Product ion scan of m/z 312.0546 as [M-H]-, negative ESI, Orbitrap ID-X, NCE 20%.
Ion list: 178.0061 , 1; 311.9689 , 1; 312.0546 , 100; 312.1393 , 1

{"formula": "C16H12ClN3O2"}
